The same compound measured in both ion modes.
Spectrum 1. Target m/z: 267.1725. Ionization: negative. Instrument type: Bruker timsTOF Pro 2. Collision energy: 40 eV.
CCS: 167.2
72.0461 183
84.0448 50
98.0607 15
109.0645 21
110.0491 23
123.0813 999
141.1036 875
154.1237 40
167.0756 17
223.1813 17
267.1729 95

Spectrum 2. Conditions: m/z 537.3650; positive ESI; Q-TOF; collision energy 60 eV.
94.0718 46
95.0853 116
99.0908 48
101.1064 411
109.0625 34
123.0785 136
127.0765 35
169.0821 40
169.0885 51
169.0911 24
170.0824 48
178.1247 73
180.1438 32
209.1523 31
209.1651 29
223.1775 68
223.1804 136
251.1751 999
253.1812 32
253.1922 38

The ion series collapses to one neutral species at 268.1798 from 267.1725 as [M-H]-; 268.1789 from 537.3650 as [2M+H]+.
1. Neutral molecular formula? C14H24N2O3
2. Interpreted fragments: from the [M-H]- precursor, 154.1237 C9H16NO-, 141.1036 C7H13N2O-, 123.0813 C8H11O-, 84.0448 C4H6NO-, 72.0461 C3H6NO-
3. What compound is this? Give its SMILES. CN1CCN(C(=O)CC2(CC(=O)O)CCCC2)CC1
